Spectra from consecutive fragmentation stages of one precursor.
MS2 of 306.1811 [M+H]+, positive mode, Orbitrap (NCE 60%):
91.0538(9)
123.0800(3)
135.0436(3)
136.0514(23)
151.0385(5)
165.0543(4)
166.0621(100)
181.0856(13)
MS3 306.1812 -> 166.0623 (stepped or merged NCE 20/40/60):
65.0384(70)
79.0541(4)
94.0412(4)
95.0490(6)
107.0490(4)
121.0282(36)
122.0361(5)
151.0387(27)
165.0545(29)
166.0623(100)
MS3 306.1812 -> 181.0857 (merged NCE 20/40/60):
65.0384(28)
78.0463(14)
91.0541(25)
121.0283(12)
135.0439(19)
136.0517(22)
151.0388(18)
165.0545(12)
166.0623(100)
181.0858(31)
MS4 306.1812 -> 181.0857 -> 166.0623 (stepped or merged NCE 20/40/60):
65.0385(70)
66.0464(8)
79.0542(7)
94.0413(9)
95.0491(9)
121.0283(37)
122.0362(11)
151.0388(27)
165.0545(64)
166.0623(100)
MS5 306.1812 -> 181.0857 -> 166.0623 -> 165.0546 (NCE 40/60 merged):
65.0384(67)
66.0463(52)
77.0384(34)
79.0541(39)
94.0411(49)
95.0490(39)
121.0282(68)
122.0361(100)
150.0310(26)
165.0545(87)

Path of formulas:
C16H24N3O3+ -(C7H14N3)-> C9H10O3+
C16H24N3O3+ -(C6H11N3)-> C10H13O3+ -(CH3)-> C9H10O3+ -(H)-> C9H9O3+
FORMULA	C16H23N3O3
SMILES	COc1ccc(CNCCCn2ccnc2)c(OC)c1OC
